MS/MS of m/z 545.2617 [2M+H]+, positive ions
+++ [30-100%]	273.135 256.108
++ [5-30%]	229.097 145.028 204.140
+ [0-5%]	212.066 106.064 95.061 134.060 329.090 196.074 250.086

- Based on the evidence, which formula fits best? C14H16N4O2
- Fragment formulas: 273.135 C14H17N4O2+, 256.108 C14H14N3O2+, 145.028 C9H5O2+
- Double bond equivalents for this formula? 9
- Functional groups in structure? amide, benzene ring, pyrazole
- Inferred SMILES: CCc1[nH]ncc1NC(=O)c1cccc(C(N)=O)c1C
- Instrument: Bruker timsTOF Pro 2
- Collision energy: 20/40/60 eV combined
- Collision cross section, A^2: 235.3
